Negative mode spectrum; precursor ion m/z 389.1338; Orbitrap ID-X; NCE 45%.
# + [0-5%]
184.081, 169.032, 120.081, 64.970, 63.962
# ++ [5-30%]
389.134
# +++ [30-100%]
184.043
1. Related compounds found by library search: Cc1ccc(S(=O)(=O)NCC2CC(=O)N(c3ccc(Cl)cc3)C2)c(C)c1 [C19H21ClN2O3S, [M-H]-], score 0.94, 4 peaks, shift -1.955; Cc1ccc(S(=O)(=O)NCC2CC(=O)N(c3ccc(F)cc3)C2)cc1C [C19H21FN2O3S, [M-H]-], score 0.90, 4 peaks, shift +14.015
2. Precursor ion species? [M-H]-
3. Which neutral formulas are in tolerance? C20H23FN2O3S (-0.7 ppm), C13H23FN8OS2 (-2.4 ppm), C20H26ClF3S (+3.8 ppm), C11H24ClFN6O6 (-4.9 ppm); 67 CHNOPSFCl formulas within 5 ppm
4. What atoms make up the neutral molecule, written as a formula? C20H23FN2O3S
5. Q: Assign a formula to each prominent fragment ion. 184.043 C8H10NO2S-; 169.032 C8H9O2S-; 64.970 HO2S-
6. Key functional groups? lactam; sulfonamide; benzene ring; aryl fluoride
7. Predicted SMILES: Cc1ccc(S(=O)(=O)NCC2CC(=O)N(Cc3ccc(F)cc3)C2)c(C)c1
